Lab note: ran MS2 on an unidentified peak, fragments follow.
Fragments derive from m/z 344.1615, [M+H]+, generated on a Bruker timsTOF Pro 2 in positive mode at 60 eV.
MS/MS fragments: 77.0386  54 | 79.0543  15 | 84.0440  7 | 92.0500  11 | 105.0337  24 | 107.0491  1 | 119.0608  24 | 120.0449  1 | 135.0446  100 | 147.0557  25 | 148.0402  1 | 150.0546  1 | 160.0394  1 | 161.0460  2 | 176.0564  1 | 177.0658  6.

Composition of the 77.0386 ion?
C6H5+
Single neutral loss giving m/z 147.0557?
C10H15NO3
State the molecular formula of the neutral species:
C18H21N3O4
RDBE:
10
What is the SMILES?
CC(C)CN1CC(c2nc(Cc3ccc4c(c3)OCO4)no2)CC1=O
